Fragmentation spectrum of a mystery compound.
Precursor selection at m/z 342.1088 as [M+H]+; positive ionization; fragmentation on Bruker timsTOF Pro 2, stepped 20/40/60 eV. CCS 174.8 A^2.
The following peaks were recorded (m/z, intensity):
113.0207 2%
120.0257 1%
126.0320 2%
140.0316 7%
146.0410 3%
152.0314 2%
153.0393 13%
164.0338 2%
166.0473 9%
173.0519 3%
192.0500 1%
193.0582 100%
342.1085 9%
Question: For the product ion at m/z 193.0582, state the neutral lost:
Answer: C5H11NO2S
Question: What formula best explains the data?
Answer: C15H17F2N3O2S
Question: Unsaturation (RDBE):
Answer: 8
Question: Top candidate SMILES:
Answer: C1CC(N(C)Cc2ccn(-c3ccc(F)cc3F)n2)CS1(=O)=O
